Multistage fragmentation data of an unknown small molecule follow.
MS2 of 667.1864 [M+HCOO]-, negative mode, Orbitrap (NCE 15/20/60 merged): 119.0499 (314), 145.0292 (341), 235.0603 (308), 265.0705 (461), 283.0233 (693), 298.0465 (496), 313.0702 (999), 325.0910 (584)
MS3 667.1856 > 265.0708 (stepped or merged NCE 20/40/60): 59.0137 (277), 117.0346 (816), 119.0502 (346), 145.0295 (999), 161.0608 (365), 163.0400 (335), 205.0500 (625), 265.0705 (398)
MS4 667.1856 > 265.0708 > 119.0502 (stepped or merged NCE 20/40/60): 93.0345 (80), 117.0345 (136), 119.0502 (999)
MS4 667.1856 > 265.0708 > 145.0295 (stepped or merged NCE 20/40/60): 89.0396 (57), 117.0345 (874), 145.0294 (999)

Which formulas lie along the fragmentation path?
C30H35O17- -(C17H22O11)-> C13H13O6- -(C4H8O4)-> C9H5O2-
Q: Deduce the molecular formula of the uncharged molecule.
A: C29H34O15
Q: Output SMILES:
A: O=c1cc(-c2ccc(OC)cc2)oc2cc(OC3OC(CO)C(O)C(O)C3OC3OC(C)C(O)C(O)C3O)c(OC)c(O)c12
